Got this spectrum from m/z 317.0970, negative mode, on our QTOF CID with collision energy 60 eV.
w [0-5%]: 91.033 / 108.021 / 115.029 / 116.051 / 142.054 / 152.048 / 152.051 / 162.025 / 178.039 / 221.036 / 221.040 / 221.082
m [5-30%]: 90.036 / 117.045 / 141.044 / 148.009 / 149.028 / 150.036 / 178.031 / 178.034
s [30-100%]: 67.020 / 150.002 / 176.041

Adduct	[M-H]-
Formula	C16H18N2O3S
Smiles	CCNC(=O)c1c(NC(=O)c2ccco2)sc2c1CCCC2
